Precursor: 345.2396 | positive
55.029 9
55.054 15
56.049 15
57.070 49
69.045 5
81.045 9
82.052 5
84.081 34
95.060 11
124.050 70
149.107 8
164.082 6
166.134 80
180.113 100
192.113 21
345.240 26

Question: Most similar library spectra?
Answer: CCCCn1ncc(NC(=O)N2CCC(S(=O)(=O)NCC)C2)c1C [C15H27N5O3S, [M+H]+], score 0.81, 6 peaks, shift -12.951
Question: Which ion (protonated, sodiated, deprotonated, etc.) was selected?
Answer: [M+H]+
Question: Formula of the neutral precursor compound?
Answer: C18H28N6O
Question: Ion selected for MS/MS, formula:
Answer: C18H29N6O+
Question: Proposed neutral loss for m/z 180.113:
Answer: C9H15N3
Question: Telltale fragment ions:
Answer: 84.081 = tetrahydropyridinium (piperidine type), 57.070 = butyl cation
Question: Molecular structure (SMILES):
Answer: Cc1c(NC(=O)N2CCC(c3ccnn3C)CC2)cnn1CC(C)C
Question: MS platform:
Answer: Orbitrap ID-X, MSn scans merged into one pseudo-MS2
Question: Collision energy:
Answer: merged NCE 20/30/40/60
